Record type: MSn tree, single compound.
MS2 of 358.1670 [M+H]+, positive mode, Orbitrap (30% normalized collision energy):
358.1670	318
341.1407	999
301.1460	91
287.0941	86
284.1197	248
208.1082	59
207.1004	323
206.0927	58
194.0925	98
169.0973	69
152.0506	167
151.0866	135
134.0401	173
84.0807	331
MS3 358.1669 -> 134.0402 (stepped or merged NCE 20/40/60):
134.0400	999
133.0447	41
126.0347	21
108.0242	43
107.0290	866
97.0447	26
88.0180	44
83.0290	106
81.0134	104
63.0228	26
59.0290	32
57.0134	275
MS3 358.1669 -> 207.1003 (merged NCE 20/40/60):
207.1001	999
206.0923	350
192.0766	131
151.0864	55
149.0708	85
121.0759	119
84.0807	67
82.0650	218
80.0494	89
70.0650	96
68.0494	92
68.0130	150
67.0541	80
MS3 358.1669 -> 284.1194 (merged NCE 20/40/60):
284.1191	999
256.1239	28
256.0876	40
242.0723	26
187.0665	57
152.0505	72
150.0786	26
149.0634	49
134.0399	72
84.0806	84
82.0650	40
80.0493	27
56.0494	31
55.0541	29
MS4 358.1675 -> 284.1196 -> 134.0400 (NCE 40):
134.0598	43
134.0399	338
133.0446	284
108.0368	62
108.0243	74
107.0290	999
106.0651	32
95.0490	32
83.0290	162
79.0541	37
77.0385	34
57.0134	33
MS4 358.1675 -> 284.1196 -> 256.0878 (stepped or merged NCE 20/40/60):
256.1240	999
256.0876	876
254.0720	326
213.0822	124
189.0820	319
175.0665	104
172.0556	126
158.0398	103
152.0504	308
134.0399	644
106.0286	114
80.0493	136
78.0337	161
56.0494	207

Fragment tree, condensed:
C18H21FN5O2+ -(C10H16N4O2)-> C8H5FN+
C18H21FN5O2+ -(C8H8FN2)-> C10H13N3O2+
C18H21FN5O2+ -(C2H6N2O)-> C16H15FN3O+ -(C8H10N2O)-> C8H5FN+
C18H21FN5O2+ -(C2H6N2O)-> C16H15FN3O+ -(C2H4)-> C14H11FN3O+
Which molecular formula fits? C18H20FN5O2
Elucidated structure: Cn1c(=O)cc(N2CCCC(N)C2)n(Cc2cc(F)ccc2C#N)c1=O
Name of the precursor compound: Trelagliptin
